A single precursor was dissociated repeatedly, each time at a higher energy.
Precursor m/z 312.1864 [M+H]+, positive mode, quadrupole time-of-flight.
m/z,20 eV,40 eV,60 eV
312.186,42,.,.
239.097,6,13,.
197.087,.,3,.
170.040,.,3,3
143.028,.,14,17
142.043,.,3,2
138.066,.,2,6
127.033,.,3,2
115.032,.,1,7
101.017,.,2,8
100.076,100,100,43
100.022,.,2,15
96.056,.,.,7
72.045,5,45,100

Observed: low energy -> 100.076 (C5H10NO+) base peak; high energy -> 72.045 (C3H6NO+) base peak.
Question: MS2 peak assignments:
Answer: 239.097 C10H15N4OS+, 100.076 C5H10NO+, 72.045 C3H6NO+
Question: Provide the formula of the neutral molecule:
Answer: C14H25N5OS
Question: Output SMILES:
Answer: CCN(CC)C(=O)N1CCN(c2nc(C(C)C)ns2)CC1
